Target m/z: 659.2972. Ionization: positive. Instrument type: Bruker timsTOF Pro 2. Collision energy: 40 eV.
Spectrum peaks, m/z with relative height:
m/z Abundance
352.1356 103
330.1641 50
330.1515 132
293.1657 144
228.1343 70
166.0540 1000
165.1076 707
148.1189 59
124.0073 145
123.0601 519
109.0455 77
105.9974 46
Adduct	[2M+H]+
Formula	C16H24FNO3S
Smiles	CC(C)S(=O)(=O)CC(=O)NC(c1cccc(F)c1)C(C)(C)C
